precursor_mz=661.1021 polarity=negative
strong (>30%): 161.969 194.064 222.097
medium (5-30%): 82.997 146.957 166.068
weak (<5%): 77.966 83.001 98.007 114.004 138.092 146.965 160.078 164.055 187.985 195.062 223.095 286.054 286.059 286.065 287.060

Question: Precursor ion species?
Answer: [2M-H]-
Question: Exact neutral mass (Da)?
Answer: 331.0548
Question: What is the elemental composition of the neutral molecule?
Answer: C13H17NO5S2
Question: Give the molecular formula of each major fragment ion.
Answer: 161.969 C4H4NO2S2-; 146.957 C4H3O2S2-; 82.997 C4H3S-
Question: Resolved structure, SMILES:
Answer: O=C(O)c1cc(S(=O)(=O)N2CCC(C3(O)CC3)CC2)cs1
Question: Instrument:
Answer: Bruker timsTOF Pro 2
Question: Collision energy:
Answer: 60 eV
Question: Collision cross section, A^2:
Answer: 239.1
